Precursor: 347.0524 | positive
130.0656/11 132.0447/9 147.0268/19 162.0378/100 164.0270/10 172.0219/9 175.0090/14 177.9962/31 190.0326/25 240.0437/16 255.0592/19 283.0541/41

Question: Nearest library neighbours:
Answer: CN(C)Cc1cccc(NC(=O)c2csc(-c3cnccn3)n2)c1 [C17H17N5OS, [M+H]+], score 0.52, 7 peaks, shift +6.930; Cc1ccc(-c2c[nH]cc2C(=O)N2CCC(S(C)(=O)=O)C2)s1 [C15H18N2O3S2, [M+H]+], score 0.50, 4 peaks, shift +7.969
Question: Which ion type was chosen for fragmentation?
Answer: [M+H]+
Question: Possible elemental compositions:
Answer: C16H14N2O3S2 (+1.6 ppm), C15H16ClFO4S (+2.7 ppm), C10H16FO10P (-4.0 ppm), C16H17ClF2S2 (+6.6 ppm); 132 CHNOPSFCl formulas within 10 ppm
Question: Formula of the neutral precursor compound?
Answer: C16H14N2O3S2
Question: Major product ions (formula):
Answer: 283.0541 C15H11N2O2S+; 255.0592 C14H11N2OS+; 177.9962 C8H4NO2S+; 132.0447 C8H6NO+
Question: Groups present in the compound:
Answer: amide; benzene ring; furan; thiazole
Question: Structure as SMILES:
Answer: CS(=O)Cc1cccc(NC(=O)c2csc(-c3ccoc3)n2)c1
Question: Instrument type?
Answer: Bruker timsTOF Pro 2
Question: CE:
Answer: 40 eV
Question: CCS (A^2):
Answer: 178.1
